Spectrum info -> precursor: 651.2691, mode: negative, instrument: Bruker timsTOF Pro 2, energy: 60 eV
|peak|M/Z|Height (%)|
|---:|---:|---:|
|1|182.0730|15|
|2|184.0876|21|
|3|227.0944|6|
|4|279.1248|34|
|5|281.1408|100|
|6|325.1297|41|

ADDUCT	[2M-H]-
FORMULA	C17H18N4O3
PRECURSOR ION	C34H35N8O6-
FRAGMENTS	325.1297 C17H17N4O3-, 281.1408 C16H17N4O-, 279.1248 C16H15N4O-
GROUPS	carboxylic acid; amide; aniline nitrogen; benzene ring; pyrrolidine
SMILES	c1(C(=O)N2CCC(C(=O)O)C2)cccc(Nc2ccc(C)nn2)c1
